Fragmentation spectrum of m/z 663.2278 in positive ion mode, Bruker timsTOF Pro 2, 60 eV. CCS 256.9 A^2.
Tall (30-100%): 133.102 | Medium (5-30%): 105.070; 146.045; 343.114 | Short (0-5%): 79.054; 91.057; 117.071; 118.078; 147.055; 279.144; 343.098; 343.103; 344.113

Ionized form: [2M+Na]+. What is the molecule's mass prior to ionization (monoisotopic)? 320.1195. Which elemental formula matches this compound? C16H20N2O3S. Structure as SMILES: CC(C)c1ccc(CS(=O)(=O)Cc2nnc(C3CC3)o2)cc1.
